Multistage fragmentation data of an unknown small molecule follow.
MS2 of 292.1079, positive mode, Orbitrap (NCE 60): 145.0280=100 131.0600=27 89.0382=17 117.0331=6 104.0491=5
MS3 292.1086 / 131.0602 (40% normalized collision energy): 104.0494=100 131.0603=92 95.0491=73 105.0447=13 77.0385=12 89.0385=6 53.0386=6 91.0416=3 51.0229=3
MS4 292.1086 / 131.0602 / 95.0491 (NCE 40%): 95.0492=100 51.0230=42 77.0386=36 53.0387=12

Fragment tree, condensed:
C17H14N3O2+, minus C9H7NO2 gives C8H7N2+
Precursor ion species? [M+H]+. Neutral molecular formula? C17H13N3O2. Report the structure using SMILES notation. O=C(NCc1nc2ccccc2[nH]1)c1coc2ccccc12.
